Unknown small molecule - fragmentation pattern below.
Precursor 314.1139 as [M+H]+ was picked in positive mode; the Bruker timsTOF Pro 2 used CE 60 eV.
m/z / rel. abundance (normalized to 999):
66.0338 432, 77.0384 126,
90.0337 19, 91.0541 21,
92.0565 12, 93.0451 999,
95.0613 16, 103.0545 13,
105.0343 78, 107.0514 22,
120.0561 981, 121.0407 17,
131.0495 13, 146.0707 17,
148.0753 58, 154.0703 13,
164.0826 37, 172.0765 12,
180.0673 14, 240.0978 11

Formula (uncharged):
C16H15N3O4
Which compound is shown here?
4-(6-methylpyrimidine-4-carbonyl)-2,3,4,5-tetrahydro-1,4-benzoxazepine-5-carboxylic acid
Structure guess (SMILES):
Cc1cc(C(=O)N2CCOc3ccccc3C2C(=O)O)ncn1
